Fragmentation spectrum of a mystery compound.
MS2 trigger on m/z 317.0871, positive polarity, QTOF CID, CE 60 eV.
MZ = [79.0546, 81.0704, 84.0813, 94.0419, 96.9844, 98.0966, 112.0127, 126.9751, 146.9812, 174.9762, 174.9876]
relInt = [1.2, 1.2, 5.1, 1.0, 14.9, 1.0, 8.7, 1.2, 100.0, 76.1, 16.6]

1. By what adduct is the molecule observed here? [M+H]+
2. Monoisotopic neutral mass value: 316.0790
3. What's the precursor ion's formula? C14H16ClF2N2O2+
4. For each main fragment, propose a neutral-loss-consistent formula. 174.9762 C7H2ClF2O+, 146.9812 C6H2ClF2+, 112.0127 C6H2F2+, 84.0813 C5H10N+
5. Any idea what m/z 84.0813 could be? C5H10N+
6. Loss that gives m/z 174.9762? C7H14N2O
7. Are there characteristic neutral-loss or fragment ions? 84.0813 = tetrahydropyridinium (piperidine type)
8. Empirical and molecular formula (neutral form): C14H15ClF2N2O2
9. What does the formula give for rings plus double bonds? 7
10. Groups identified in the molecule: amide, lactam, benzene ring, aryl fluoride, aryl chloride
11. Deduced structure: Fc1cc(Cl)c(F)cc1C(=O)NC1CCC(=O)NC1(C)C
